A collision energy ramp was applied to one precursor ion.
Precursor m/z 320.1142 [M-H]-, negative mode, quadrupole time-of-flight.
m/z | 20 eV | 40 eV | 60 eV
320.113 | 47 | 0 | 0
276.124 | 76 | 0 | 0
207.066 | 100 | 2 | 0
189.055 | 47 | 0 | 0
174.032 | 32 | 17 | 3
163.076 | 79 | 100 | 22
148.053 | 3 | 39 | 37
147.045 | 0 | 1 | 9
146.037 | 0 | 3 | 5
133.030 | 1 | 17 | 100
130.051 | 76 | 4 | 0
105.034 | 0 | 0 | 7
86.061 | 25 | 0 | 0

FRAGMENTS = 276.124 C15H18NO4-; 189.055 C11H9O3-; 174.032 C10H6O3-; 163.076 C10H11O2-; 148.053 C9H8O2-; 133.030 C8H5O2-; 130.051 C5H8NO3-; 86.061 C4H8NO-
FORMULA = C16H19NO6
SMILES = COc1ccc2c(c1)OCC(C(=O)N1CCOCC1C(=O)O)C2
